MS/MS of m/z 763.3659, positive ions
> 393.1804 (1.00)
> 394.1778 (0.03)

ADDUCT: [2M+Na]+
FORMULA: C21H26N2O4
SMILES: COc1ccc2ccccc2c1CCNC(=O)C1CC(OC)CN1C(C)=O
INSTRUMENT: Bruker timsTOF Pro 2
COLLISION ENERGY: 40 eV
CCS: 267.3
